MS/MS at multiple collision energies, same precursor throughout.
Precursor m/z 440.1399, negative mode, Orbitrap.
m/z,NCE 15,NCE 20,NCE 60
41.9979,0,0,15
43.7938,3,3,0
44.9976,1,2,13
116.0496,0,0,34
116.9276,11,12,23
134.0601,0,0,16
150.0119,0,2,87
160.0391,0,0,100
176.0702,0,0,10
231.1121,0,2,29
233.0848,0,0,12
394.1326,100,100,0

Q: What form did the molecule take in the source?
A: [M+HCOO]-
Q: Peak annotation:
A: 394.1326 C20H20N5O2S-, 41.9979 CNO-
Q: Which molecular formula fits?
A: C20H21N5O2S
Q: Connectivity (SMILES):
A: O=C(CNC(=O)c1ccccc1)NC1CCN(c2nc3cccnc3s2)CC1
